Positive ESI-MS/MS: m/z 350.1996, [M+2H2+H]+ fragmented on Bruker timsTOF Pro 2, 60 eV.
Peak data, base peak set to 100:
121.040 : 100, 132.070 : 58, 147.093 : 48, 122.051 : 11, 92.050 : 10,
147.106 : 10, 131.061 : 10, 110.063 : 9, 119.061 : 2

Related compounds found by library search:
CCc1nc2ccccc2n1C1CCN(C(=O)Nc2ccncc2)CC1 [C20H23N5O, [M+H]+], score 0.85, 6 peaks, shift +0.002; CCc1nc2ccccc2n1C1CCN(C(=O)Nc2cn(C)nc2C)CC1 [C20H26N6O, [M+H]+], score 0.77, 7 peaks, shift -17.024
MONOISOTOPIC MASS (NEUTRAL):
345.1623
Candidate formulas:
C11H28ClN5O3S (+2.6 ppm), C17H23N5OS (-3.8 ppm), C15H30Cl2FNO2 (-7.9 ppm), C19H23NO5 (+9.9 ppm); 49 CHNOPSFCl formulas within 10 ppm
Which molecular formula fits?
C17H23N5OS
Which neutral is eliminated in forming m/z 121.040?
C11H23N3S
rdbe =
9
Output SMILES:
Cc1ncsc1CN(C)CC1CCN(C(=O)Nc2cccnc2)C1
